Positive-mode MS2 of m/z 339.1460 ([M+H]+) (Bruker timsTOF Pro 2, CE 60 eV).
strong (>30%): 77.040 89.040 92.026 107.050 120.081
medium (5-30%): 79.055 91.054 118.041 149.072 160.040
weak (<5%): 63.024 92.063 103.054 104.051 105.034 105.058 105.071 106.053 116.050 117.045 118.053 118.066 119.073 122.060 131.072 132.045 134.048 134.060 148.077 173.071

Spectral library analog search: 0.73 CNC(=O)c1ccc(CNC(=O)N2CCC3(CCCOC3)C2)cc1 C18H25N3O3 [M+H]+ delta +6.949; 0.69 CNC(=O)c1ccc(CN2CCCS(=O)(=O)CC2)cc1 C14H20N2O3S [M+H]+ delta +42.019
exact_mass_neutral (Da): 338.1379
Candidate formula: C18H18N4O3
Formula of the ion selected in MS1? C18H19N4O3+
What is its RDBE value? 12
Any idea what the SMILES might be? CNC(=O)c1ccc(CNc2nc(-c3cccc(OC)c3)no2)cc1
